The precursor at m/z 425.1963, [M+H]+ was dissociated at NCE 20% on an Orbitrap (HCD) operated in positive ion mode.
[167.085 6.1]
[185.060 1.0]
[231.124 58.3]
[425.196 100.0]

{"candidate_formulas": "C20H31F3O4S (-1.2 ppm), C17H29F5O6 (+1.4 ppm), C26H24N4O2 (-2.1 ppm), C15H29FN6O5S (-3.3 ppm); 74 CHNOPSFCl formulas within 5 ppm", "formula": "C26H24N4O2", "fragments": "231.124 C12H15N4O+, 167.085 C13H11+", "groups": "amide, benzene ring, piperazine, furan", "smiles": "O=C(C(c1ccccc1)c1ccccc1)N1CCN(c2ccc(-c3ccco3)nn2)CC1"}
